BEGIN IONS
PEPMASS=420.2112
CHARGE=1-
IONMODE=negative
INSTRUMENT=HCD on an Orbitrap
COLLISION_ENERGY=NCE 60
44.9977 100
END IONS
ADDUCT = [M+HCOO]-
CANDIDATE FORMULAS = C12H30FN5O7 (+0.2 ppm), C16H33N5OS2 (+0.9 ppm), C18H28F3N3O2 (-1.0 ppm), C19H32F2NO2P (-2.3 ppm), C13H31F2N5O3S (+3.8 ppm); 17 CHNOPSFCl formulas within 5 ppm
FORMULA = C18H28F3N3O2
PRECURSOR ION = C19H29F3N3O4-
SMILES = O=C(NCC1CC1)C1CCCN(CC(=O)N2CCCC(C(F)(F)F)C2)C1
